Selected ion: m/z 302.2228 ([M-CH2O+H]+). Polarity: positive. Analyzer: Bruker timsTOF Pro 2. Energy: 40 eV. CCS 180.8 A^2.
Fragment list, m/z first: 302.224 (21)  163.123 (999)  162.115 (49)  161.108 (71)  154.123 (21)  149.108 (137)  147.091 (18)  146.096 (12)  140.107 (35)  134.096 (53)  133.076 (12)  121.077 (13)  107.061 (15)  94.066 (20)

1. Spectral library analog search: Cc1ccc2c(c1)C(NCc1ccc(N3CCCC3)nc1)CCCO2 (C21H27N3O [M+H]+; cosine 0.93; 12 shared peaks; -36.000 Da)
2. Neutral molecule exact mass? 331.2260
3. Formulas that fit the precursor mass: C19H29N3O2 (+0.3 ppm), C16H30FN3O3 (-3.1 ppm), C14H29F4N3O (+4.3 ppm), C15H25N9 (+8.4 ppm); 12 CHNOPSFCl formulas within 10 ppm
4. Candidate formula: C19H29N3O2
5. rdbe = 7
6. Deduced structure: COC1CCC2OCCN(Cc3ccc(N4CCCC4)nc3)C2C1
